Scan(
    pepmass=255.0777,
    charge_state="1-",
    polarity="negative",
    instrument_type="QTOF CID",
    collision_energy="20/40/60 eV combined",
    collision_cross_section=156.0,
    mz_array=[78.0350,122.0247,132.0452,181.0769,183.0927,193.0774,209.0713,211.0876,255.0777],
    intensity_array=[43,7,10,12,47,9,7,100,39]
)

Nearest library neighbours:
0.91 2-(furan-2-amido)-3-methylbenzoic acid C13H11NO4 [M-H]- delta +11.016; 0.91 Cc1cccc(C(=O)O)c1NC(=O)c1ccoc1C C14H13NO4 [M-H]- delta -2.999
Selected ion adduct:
[M-H]-
Candidate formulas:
C14H12N2O3 (+0.7 ppm), C7H9FN8O2 (+6.7 ppm), C14H12F4 (-9.9 ppm); 26 CHNOPSFCl formulas within 10 ppm
Give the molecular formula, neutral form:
C14H12N2O3
Annotation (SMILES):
Cc1cccc(C(=O)O)c1NC(=O)c1ccncc1
